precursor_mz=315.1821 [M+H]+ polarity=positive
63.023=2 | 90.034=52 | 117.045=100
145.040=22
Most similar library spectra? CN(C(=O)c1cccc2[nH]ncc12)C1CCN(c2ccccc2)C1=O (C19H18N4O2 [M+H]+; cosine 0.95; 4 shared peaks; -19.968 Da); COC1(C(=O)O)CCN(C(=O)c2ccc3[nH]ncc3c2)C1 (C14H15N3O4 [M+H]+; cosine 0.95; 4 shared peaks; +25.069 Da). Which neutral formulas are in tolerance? C17H22N4O2 (+1.7 ppm), C14H23FN4O3 (-1.9 ppm), C14H28F2O3S (+6.7 ppm), C12H28FN2O4P (-7.2 ppm); 28 CHNOPSFCl formulas within 10 ppm. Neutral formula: C17H22N4O2. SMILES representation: [nH]1ncc2c(C(=O)N3CCC(C(=O)NCCC)CC3)cccc12. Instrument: Bruker timsTOF Pro 2. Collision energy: 60 eV. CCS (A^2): 178.7.
